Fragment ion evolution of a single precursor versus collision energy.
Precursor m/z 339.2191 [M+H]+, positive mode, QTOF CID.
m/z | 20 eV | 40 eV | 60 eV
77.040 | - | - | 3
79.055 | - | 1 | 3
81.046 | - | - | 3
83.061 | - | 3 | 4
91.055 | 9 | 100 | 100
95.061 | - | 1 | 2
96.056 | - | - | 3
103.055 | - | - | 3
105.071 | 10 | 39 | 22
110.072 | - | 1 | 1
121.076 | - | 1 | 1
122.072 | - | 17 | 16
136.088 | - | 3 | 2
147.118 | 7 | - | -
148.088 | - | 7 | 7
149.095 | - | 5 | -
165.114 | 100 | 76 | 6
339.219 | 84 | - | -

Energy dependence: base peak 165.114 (C8H13N4+) at low CE -> 91.055 (C7H7+) at high CE.
Assign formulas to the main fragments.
165.114 C8H13N4+; 122.072 C6H8N3+; 105.071 C8H9+; 91.055 C7H7+
Which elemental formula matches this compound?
C20H26N4O
Candidate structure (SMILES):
N1(c2cccnn2)CCN(C(=O)C(Cc2ccccc2)C(C)C)CC1
